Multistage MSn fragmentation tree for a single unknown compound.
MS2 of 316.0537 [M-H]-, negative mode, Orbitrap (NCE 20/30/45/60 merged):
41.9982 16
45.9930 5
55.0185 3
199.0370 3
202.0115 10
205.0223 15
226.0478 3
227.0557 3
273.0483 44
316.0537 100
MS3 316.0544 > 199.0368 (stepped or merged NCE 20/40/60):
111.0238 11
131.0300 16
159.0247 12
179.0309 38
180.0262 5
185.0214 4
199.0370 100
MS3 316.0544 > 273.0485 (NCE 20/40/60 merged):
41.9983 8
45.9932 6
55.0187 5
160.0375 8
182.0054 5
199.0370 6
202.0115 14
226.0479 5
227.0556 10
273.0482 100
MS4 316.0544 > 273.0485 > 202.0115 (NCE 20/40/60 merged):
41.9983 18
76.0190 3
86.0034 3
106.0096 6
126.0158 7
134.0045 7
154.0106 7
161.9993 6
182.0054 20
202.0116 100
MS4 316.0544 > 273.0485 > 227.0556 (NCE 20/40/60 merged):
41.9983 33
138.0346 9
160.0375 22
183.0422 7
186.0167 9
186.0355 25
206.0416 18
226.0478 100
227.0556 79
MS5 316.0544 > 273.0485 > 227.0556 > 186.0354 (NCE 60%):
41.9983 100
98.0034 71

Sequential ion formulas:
C12H9F3N3O4- -(CHNO)-> C11H8F3N2O3- -(NO2)-> C11H8F3NO- -(F2H3)-> C11H5FNO-
FORMULA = C12H10F3N3O4
NAME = nilutamide
SMILES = CC1(C)NC(=O)N(c2ccc([N+](=O)[O-])c(C(F)(F)F)c2)C1=O
